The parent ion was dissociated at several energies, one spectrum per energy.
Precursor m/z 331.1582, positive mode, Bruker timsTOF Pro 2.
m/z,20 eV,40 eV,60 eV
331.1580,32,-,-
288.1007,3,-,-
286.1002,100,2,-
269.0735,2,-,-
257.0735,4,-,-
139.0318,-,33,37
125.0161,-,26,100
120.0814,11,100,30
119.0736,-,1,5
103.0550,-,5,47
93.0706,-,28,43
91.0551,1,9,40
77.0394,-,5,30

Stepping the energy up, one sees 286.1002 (C17H17ClNO+) lose its lead to 125.0161 (C7H6Cl+).
What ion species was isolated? [M+H]+. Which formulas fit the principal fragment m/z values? 286.1002 C17H17ClNO+, 139.0318 C8H8Cl+, 125.0161 C7H6Cl+, 120.0814 C8H10N+, 103.0550 C8H7+, 93.0706 C7H9+, 91.0551 C7H7+, 77.0394 C6H5+. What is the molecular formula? C19H23ClN2O. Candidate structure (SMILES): CN(C)Cc1ccc(CNC(=O)CCc2ccc(Cl)cc2)cc1.
